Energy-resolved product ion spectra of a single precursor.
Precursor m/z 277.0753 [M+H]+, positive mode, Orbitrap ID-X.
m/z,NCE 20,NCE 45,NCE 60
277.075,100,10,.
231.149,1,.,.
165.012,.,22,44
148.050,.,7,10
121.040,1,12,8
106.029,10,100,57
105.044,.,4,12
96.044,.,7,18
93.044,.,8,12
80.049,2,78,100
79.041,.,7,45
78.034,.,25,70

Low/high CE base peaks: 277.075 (C12H13N4O2S+) / 80.049 (C5H6N+).
{"fragments": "165.012 C7H5N2OS+; 121.040 C6H5N2O+; 106.029 C6H4NO+; 105.044 C6H5N2+; 93.044 C5H5N2+; 80.049 C5H6N+; 79.041 C5H5N+; 78.034 C5H4N+", "formula": "C12H12N4O2S", "smiles": "O=C(Nc1nnc(C2CCOC2)s1)c1cccnc1"}
